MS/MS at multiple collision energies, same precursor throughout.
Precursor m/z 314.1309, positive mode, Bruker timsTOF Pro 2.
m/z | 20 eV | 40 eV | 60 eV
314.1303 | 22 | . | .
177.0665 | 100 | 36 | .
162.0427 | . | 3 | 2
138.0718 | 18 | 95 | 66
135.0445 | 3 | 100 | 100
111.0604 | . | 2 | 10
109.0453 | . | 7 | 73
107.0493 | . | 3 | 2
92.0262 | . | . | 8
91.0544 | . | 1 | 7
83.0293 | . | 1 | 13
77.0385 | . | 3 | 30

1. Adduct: [M+H]+
2. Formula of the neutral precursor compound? C17H16FN3O2
3. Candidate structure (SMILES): c1cc(F)c(C)c(NCc2nnc(-c3ccccc3OC)o2)c1
